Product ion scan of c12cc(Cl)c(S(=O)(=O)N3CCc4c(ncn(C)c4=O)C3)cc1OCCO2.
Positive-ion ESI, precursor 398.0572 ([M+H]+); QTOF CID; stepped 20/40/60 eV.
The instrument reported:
398.059:999[C16H17ClN3O5S+] 232.967:87[C8H6ClO4S+] 185.001:91[C6H5N2O3S+] 169.006:339[C8H6ClO2+] 164.083:416[C8H10N3O+] 150.067:31[C7H8N3O+] 140.975:151[C6H2ClO2+] 137.071:78[C7H9N2O+] 136.064:65 123.056:38[C6H7N2O+] 112.980:39 107.061:39 95.061:22[C5H7N2+]
CCS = 191.3
